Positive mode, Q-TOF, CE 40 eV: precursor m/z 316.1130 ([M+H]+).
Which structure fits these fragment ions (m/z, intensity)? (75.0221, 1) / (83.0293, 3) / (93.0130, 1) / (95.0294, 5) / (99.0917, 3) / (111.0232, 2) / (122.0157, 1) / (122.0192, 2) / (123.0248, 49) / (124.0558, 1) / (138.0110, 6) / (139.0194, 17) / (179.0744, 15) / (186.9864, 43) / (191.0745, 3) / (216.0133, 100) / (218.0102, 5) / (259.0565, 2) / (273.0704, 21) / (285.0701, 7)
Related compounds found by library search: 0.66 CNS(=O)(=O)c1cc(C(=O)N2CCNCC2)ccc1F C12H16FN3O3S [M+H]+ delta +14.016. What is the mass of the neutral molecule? 315.1053. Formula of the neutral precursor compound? C13H18FN3O3S. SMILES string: CNS(=O)(=O)c1ccc(F)c(C(=O)N2CCN(C)CC2)c1. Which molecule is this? 4-fluoro-N-methyl-3-(4-methylpiperazine-1-carbonyl)benzene-1-sulfonamide.
